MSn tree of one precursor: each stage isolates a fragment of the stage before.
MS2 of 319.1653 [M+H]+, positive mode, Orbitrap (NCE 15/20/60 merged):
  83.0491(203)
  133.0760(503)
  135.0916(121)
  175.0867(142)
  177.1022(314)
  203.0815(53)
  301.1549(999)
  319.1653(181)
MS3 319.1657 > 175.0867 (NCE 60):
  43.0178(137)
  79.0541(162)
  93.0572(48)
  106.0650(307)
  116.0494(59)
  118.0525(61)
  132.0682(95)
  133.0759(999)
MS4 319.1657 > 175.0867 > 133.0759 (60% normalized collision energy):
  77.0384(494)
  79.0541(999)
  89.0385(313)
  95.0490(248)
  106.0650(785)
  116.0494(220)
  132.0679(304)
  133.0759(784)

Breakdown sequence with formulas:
C17H23N2O4+ -(C7H12O3)-> C10H11N2O+ -(C2H2O)-> C8H9N2+
formula	C17H22N2O4
class	Organoheterocyclic compounds > Indoles and derivatives
smiles	CC(=O)N1CCc2cc(NC(=O)CC(C)(C)CC(=O)O)ccc21
